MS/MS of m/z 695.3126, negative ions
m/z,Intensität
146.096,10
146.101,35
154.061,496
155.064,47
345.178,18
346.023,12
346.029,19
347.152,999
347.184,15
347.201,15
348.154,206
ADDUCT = [2M-H]-
FORMULA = C17H21FN4O3
PRECURSOR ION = C34H41F2N8O6-
FRAGMENTS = 347.152 C17H20FN4O3-, 154.061 C6H8N3O2-
SMILES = COC(=O)c1cc(NC(=O)NCC(C)(C)c2ccccc2F)n(C)n1
INSTRUMENT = Bruker timsTOF Pro 2
COLLISION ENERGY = 20/40/60 eV combined
CCS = 262.1
